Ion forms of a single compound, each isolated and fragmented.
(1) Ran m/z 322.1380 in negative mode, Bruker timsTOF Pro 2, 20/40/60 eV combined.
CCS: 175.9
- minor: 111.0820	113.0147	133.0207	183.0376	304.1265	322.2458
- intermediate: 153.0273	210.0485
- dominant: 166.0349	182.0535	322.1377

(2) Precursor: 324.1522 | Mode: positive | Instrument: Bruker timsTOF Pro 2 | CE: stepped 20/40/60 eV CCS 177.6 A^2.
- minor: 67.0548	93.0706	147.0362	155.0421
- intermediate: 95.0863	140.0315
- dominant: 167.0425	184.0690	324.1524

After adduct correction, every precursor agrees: 323.1453 from 322.1380 as [M-H]-; 323.1449 from 324.1522 as [M+H]+.
FORMULA: C16H19F2N3O2
FRAGMENTS: from the [M+H]+ precursor, 184.0690 C8H8F2N3+, 167.0425 C8H5F2N2+, 95.0863 C7H11+
SMILES: O=C(NCc1nc2c(F)c(F)ccc2[nH]1)C(O)C1CCCCC1
